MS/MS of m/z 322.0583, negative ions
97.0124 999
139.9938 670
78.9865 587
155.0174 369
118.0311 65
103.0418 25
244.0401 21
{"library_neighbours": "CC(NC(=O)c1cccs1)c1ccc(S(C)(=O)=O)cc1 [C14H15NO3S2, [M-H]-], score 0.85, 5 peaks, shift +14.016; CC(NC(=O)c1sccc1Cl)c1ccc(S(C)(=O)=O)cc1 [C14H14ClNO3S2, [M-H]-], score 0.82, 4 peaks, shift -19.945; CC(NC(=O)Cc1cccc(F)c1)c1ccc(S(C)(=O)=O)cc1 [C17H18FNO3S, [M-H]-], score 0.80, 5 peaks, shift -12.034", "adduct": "[M-H]-", "formula": "C15H17NO3S2", "groups": "amide; sulfone; benzene ring; thiophene", "smiles": "Cc1ccc(C(=O)NC(C)c2ccc(S(C)(=O)=O)cc2)s1", "instrument": "Bruker timsTOF Pro 2", "collision_energy": "60 eV", "ccs": "181.6"}
